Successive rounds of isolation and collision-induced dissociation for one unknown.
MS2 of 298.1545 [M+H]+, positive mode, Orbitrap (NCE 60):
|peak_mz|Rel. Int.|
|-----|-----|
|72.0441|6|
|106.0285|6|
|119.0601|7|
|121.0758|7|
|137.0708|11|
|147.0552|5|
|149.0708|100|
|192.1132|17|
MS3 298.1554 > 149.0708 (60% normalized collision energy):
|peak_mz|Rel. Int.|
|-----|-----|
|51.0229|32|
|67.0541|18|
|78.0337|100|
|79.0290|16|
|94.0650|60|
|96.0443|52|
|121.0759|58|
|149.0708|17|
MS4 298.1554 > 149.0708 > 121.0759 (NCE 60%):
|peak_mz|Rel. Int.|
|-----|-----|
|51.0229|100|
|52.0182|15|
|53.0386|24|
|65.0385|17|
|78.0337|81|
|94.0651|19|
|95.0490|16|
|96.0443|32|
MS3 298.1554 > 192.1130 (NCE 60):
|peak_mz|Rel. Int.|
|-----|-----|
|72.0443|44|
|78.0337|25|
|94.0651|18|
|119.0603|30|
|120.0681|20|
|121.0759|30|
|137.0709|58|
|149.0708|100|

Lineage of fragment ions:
C17H20N3O2+ -(C9H11NO)-> C8H9N2O+ -(CO)-> C7H9N2+
C17H20N3O2+ -(C7H6O)-> C10H14N3O+
Formula: C17H19N3O2
Structure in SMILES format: CN(C)C(=O)c1ccc(N2CCOc3ccccc3C2)nc1
